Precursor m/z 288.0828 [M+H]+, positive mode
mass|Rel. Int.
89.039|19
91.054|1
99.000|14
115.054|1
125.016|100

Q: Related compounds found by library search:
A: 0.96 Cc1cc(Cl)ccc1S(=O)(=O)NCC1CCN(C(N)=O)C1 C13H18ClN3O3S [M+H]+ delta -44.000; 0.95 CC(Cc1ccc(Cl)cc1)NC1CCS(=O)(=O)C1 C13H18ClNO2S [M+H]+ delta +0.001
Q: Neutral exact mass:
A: 287.0747
Q: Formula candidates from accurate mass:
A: C6H9F4N7O2 (+0.5 ppm), C13H18ClNO2S (+2.9 ppm), C6H12F3N7OS (-7.3 ppm); 44 CHNOPSFCl formulas within 10 ppm
Q: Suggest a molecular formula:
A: C13H18ClNO2S
Q: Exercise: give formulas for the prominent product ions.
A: 125.016 C7H6Cl+, 89.039 C7H5+
Q: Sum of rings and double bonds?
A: 5
Q: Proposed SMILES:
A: O=S1(=O)CCN(CCCc2ccc(Cl)cc2)CC1
Q: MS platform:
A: Bruker timsTOF Pro 2
Q: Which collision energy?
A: 60 eV
Q: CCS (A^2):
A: 159.1
